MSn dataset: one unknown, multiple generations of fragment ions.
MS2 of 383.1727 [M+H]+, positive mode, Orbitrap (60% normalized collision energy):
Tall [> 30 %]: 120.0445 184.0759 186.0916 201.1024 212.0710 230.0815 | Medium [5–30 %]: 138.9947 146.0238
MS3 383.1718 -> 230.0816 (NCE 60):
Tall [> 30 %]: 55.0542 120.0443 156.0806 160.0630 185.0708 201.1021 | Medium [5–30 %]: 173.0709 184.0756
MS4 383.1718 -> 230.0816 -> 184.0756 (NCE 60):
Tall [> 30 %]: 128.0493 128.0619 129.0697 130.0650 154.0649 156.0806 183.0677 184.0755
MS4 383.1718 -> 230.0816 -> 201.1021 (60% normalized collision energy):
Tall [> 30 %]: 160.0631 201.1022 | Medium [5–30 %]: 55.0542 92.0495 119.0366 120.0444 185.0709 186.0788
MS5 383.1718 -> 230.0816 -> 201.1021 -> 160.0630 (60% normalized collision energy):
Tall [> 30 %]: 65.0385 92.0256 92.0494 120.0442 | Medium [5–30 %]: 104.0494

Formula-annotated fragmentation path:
C20H23N4O4+ -(C7H11N3O)-> C13H12NO3+ -(CH2O2)-> C12H10NO+
1. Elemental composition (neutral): C20H22N4O4
2. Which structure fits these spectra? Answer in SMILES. NC(=O)c1ccccc1NC(=O)CCCCC(=O)Nc1ccccc1C(N)=O
